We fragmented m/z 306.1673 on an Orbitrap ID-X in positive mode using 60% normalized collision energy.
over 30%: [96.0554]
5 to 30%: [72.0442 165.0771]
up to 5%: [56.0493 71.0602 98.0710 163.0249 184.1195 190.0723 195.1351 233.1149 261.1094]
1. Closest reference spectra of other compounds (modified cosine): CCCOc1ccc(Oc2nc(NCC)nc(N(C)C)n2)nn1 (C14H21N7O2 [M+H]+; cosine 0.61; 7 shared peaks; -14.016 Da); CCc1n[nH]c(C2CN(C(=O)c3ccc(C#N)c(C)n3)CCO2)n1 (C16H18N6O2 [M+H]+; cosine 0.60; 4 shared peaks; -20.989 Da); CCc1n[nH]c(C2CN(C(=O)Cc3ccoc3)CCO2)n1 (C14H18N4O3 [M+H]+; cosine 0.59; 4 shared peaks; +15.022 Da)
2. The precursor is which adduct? [M+H]+
3. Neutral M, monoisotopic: 305.1600
4. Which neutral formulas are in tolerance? C13H19N7O2 (0.0 ppm), C15H22F3NO2 (-0.8 ppm), C8H22F3N7S (-3.0 ppm), C18H24FNS (-4.3 ppm), C12H23N3O6 (+4.4 ppm); 11 CHNOPSFCl formulas within 5 ppm
5. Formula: C13H19N7O2
6. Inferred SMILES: CCOc1ccc(Oc2nc(N(C)C)nc(N(C)C)n2)nn1
